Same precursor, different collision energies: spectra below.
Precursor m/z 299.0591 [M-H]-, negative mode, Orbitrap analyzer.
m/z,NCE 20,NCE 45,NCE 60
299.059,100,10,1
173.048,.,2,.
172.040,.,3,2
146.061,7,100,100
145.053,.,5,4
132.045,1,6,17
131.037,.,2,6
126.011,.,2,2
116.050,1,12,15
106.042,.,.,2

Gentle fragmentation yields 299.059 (C16H12ClN2O2-) as the main ion, while stronger fragmentation makes 146.061 (C9H8NO-) the main ion.
1. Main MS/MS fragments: 146.061 C9H8NO-
2. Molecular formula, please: C16H13ClN2O2
3. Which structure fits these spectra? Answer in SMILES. Cc1cccc2c(CC(=O)Nc3ccc(Cl)cc3)noc12
